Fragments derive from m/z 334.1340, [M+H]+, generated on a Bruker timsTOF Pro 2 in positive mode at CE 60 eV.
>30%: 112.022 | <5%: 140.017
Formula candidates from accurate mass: C15H19N5O2S (+2.3 ppm), C11H24FNO7S (+2.9 ppm), C8H19F3N7O2P (-6.8 ppm), C13H18F3N5S (+9.7 ppm), C20H19N3S (-9.7 ppm); 58 CHNOPSFCl formulas within 10 ppm. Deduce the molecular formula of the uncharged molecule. C15H19N5O2S. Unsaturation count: 9. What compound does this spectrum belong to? 2-[4-(2-ethyl-1,3-thiazole-5-carbonyl)piperazin-1-yl]-4-methoxypyrimidine. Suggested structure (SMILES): CCc1ncc(C(=O)N2CCN(c3nccc(OC)n3)CC2)s1.
